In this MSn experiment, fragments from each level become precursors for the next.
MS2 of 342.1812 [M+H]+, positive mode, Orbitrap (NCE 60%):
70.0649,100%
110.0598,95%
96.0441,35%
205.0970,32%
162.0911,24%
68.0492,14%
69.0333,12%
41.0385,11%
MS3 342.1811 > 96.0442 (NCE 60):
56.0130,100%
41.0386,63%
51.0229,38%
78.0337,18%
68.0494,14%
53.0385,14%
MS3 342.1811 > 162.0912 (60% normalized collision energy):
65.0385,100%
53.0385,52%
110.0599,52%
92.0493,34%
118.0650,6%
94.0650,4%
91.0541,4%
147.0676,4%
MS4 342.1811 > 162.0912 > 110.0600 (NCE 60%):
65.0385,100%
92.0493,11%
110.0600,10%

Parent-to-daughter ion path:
C19H24N3O3+ -(C14H18N2O2)-> C5H6NO+
C19H24N3O3+ -(C9H12N2O2)-> C10H12NO+ -(C4H4)-> C6H8NO+
Question: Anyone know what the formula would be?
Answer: C19H23N3O3
Question: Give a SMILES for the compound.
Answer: CCOc1ccccc1NC(=O)N1CCC(Oc2ccc(C)cn2)C1
